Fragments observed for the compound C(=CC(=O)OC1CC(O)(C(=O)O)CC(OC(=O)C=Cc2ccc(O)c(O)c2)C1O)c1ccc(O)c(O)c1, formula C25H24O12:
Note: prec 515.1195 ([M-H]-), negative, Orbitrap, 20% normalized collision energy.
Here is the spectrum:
TALL at m/z 353.087 [C16H17O9-].
MEDIUM at m/z 179.034 [C9H7O4-], 191.055 [C7H11O6-].
